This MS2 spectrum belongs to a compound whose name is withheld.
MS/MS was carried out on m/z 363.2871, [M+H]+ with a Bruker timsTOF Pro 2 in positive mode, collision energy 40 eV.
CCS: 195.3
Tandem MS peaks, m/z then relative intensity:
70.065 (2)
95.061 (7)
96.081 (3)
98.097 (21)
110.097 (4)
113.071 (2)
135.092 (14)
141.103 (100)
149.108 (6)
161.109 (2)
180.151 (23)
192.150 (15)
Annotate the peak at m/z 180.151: C10H18N3+. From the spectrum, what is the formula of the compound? C19H34N6O. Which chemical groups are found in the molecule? tertiary amine; urea; piperidine; pyrazole. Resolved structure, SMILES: CN1CCC(NC(=O)N(C)CC2CCCN(C)C2c2cnn(C)c2)CC1.
